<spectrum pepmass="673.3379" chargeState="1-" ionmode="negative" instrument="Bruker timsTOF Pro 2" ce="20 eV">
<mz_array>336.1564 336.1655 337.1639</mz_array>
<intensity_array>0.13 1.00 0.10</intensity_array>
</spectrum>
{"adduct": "[2M-H]-", "formula": "C18H27NO3S", "precursor_ion": "C36H53N2O6S2-", "fragments": "336.1655 C18H26NO3S-"}
